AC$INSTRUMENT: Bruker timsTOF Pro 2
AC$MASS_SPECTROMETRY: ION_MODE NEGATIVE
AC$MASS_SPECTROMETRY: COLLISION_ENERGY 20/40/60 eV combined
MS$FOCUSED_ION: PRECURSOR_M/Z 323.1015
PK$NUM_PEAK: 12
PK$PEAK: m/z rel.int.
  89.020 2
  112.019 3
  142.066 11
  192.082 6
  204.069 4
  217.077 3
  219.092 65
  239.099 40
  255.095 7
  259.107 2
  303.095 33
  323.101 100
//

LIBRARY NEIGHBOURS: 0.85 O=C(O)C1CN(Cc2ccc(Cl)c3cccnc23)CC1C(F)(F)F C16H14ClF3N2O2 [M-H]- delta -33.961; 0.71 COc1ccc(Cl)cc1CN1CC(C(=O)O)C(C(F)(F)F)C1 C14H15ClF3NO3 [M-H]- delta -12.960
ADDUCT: [M-H]-
NEUTRAL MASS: 324.1086
CANDIDATE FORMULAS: C16H15F3N2O2 (+0.7 ppm), C10H21Cl2F3N4 (-2.3 ppm), C9H12F4N8O (+5.4 ppm); 64 CHNOPSFCl formulas within 10 ppm
FORMULA: C16H15F3N2O2
NEUTRAL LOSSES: FH (hydrogen fluoride) to 303.095
SMILES: O=C(O)C1CN(Cc2cccc3cccnc23)CC1C(F)(F)F
